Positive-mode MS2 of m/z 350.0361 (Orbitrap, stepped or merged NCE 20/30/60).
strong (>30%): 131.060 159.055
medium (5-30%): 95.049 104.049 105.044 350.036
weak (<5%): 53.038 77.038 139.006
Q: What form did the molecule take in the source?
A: [M+H]+
Q: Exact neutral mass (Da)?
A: 349.0288
Q: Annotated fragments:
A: 159.055 C9H7N2O+; 131.060 C8H7N2+
Q: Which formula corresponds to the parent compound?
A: C15H12ClN3O3S
Q: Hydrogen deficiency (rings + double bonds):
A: 11
Q: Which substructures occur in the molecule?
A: sulfonamide; benzene ring; furan; aryl chloride
Q: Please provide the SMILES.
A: O=S(=O)(NCc1nccnc1-c1ccco1)c1ccccc1Cl
